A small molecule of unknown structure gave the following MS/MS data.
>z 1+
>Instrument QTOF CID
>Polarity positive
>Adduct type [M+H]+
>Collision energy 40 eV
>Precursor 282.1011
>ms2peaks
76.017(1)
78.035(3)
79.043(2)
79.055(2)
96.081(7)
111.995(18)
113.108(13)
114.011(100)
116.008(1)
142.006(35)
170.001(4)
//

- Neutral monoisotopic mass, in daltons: 281.0931
- Ion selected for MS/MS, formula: C13H17ClN3O2+
- Which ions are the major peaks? 142.006 C6H5ClNO+, 114.011 C5H5ClN+, 113.108 C6H13N2+, 111.995 C5H3ClN+
- Peak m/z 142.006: C6H5ClNO+
- Which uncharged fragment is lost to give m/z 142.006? C7H12N2O
- Formula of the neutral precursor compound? C13H16ClN3O2
- Rings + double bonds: 7
- What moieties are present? pyridine; aryl chloride
- Annotated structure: CC(C)CCc1noc(Cn2ccc(Cl)cc2=O)n1
